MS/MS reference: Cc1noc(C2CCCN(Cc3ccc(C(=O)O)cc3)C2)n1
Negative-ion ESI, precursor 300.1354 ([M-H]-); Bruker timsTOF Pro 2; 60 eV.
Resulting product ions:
95.025, 100 = C4H3N2O- | 121.040, 6 = C6H5N2O- | 124.066, 5 = C6H8N2O- | 130.054, 3 | 143.062, 4 | 150.067, 51 = C7H8N3O- | 164.082, 6 = C8H10N3O- | 241.121, 25
Ion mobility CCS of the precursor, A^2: 188.6
